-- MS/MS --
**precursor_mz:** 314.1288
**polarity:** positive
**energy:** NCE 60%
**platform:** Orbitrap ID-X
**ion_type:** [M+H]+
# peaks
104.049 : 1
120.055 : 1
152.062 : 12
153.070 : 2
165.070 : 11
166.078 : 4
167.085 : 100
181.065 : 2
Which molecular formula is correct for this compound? C20H15N3O. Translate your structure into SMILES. c1ccc2nnn(CC(=O)c3ccc(-c4ccccc4)cc3)c2c1.
